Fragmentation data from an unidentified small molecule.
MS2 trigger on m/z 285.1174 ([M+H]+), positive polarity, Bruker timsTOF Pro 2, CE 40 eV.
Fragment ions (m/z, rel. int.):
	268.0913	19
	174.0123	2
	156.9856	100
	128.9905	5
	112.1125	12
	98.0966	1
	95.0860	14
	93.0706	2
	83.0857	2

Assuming [M+H]+, subtracting the adduct gives 285.1174 - 1.0073 = 284.1101 Da for the neutral.
Taking C14H18ClFN2O from the 29 candidates at 10 ppm (+3.4 ppm error, RDBE 6).
Subformula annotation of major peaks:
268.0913 C14H16ClFNO+, loss of ammonia (H3N)
156.9856 C7H3ClFO+, loss of C7H16N2
128.9905 C6H3ClF+, loss of C8H16N2O
112.1125 C7H14N+, loss of C7H5ClFNO
95.0860 C7H11+, loss of C7H8ClFN2O
These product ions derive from c1(F)cc(Cl)ccc1C(=O)N1CCCC(C)C1CN, molecular formula C14H18ClFN2O.
